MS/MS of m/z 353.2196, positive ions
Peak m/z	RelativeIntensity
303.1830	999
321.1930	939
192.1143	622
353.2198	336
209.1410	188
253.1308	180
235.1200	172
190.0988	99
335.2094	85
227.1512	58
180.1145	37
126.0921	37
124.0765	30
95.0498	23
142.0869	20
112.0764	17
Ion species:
[M+H]+
Q: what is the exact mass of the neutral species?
352.2111
Formula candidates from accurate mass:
C14H29FN4O5 (+0.4 ppm), C15H25FN8O (-3.4 ppm), C17H28N4O4 (+3.6 ppm); 30 CHNOPSFCl formulas within 10 ppm
What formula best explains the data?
C17H28N4O4
Any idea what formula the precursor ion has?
C17H29N4O4+
Write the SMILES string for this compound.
COCC1(CC(=O)NCC2CC(c3nn(C)c(=O)n3C)CC2O)CC1
Which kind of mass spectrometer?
Bruker timsTOF Pro 2
CE:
20 eV
CCS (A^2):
195.1
